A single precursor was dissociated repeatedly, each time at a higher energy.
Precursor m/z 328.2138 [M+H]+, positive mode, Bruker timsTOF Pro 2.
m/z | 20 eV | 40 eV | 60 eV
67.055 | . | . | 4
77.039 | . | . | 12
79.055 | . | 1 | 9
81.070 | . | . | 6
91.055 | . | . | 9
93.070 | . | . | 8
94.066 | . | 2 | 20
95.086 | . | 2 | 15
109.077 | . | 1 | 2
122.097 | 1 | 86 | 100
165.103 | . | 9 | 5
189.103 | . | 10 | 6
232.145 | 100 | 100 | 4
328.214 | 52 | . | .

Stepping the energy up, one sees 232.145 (C13H18N3O+) lose its lead to 122.097 (C8H12N+).
formula: C18H25N5O
smiles: Cn1nccc1CCN1CC2CCCC2(c2nnc(C3CC3)o2)C1
